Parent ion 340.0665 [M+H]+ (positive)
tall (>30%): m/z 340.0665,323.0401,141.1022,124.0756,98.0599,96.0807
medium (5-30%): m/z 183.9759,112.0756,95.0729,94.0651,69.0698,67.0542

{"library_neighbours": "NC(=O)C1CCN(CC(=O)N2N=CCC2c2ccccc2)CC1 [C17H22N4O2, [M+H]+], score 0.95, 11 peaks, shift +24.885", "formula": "C14H18BrN3O2", "fragments": "323.0401 C14H16BrN2O2+, 141.1022 C7H13N2O+, 124.0756 C7H10NO+, 112.0756 C6H10NO+, 98.0599 C5H8NO+, 96.0807 C6H10N+, 95.0729 C6H9N+, 67.0542 C5H7+", "neutral_losses": "H3N (ammonia) to 323.0401", "smiles": "NC(=O)C1CCN(CC(=O)Nc2ccc(Br)cc2)CC1", "instrument": "Orbitrap ID-X, MSn scans merged into one pseudo-MS2", "collision_energy": "merged NCE 20/30/40/60"}
